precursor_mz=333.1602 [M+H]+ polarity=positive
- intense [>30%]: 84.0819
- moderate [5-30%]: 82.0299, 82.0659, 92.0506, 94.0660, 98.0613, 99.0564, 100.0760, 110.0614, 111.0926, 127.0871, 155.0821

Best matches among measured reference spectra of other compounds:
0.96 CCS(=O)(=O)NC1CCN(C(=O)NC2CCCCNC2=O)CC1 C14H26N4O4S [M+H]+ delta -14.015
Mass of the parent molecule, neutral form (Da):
332.1518
Formula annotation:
C13H24N4O4S
Annotate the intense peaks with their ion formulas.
155.0821 C7H11N2O2+; 111.0926 C6H11N2+; 84.0819 C5H10N+
Which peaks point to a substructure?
84.0819 = tetrahydropyridinium (piperidine type)
Tentative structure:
CS(=O)(=O)NC1CCN(C(=O)NC2CCCCNC2=O)CC1
Putative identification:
4-methanesulfonamido-N-(2-oxoazepan-3-yl)piperidine-1-carboxamide
Instrument:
Bruker timsTOF Pro 2
Collision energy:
60 eV
Collision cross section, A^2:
170.7
